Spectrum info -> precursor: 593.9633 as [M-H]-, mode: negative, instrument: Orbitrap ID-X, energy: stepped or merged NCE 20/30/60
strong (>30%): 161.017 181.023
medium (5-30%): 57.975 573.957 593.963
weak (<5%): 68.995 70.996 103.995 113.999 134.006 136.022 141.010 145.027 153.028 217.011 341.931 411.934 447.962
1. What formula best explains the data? C20H14Cl3F6N3O3S
2. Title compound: Lotilaner
3. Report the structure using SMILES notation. Cc1cc(C2=NOC(c3cc(Cl)c(Cl)c(Cl)c3)(C(F)(F)F)C2)sc1C(=O)NCC(=O)NCC(F)(F)F
